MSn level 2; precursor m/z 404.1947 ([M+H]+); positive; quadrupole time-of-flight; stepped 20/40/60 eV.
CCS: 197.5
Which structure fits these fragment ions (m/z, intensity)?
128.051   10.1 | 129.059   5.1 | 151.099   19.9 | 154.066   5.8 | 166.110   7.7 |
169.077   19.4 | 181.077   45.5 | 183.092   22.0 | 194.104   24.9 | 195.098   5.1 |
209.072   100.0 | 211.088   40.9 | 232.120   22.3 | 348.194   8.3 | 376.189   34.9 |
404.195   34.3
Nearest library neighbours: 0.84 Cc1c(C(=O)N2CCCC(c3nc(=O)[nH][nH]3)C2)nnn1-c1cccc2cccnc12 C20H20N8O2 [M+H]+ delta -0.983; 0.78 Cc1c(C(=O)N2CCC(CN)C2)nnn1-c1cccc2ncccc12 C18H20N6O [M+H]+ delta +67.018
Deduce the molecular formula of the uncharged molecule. C20H21N9O
Assign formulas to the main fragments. 194.104 C8H12N5O+, 166.110 C7H12N5+, 151.099 C7H11N4+, 129.059 C9H7N+, 128.051 C9H6N+
What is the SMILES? Cc1c(C(=O)N2CCC(c3nnc(N)[nH]3)CC2)nnn1-c1cccc2cccnc12
